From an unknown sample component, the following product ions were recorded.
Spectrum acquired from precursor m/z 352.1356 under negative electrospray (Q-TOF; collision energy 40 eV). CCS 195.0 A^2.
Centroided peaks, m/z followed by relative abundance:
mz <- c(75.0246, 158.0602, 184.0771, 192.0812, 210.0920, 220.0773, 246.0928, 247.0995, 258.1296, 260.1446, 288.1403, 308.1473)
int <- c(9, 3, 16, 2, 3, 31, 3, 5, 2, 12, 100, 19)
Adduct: [M-H]-
Fragments: 308.1473 C20H19FNO-, 220.0773 C15H10NO-, 184.0771 C12H10NO-
Neutral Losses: CO2 (carbon dioxide) to 308.1473
Formula: C21H20FNO3
Groups: carboxylic acid; amide; benzene ring; pyrrolidine; aryl fluoride
Smiles: c1ccc(C2CN(C(=O)c3ccc(C(=O)O)cc3F)C3CCCC23)cc1
